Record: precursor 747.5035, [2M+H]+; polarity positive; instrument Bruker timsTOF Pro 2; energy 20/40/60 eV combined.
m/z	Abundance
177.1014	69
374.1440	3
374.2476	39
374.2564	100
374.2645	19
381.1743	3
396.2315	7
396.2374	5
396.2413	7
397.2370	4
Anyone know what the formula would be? C20H31N5O2
The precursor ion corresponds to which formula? C40H63N10O4+
Name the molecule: 1-[1-(5-cyclopropyl-1-propyl-1H-pyrazole-4-carbonyl)piperidin-4-yl]pyrrolidine-2-carboxamide
Proposed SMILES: CCCn1ncc(C(=O)N2CCC(N3CCCC3C(N)=O)CC2)c1C1CC1
